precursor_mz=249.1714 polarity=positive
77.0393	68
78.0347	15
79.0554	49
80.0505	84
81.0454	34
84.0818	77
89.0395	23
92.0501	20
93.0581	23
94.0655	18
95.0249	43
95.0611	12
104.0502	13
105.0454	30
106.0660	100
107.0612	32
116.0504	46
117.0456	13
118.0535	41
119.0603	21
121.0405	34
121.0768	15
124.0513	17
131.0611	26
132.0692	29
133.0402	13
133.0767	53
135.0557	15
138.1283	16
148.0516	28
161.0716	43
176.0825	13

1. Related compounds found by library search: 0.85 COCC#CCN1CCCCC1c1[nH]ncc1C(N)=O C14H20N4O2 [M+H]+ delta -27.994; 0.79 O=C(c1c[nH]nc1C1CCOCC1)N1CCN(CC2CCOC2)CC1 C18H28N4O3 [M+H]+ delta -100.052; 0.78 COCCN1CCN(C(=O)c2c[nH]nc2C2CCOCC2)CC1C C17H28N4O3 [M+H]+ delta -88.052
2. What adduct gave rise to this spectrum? [M+H]+
3. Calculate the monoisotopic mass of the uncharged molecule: 248.1637
4. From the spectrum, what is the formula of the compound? C13H20N4O
5. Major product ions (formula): 106.0660 C7H8N+; 84.0818 C5H10N+; 80.0505 C5H6N+
6. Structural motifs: amide; tertiary amine; piperidine; pyrazole
7. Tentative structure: NC(=O)c1cn[nH]c1C1CCCCN1CC1CC1
8. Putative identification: 5-[1-(cyclopropylmethyl)piperidin-2-yl]-1H-pyrazole-4-carboxamide
9. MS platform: Bruker timsTOF Pro 2
10. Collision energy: 60 eV
11. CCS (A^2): 155.4
